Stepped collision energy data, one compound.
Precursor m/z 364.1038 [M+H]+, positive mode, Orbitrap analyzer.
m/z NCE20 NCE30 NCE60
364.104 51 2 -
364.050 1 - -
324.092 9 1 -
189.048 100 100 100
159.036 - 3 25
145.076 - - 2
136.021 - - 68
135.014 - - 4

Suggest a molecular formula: C16H15F2N5OS. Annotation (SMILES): c1sc(CCNC(=O)c2cnn(C)c2C(F)F)nc1-c1ccccn1.
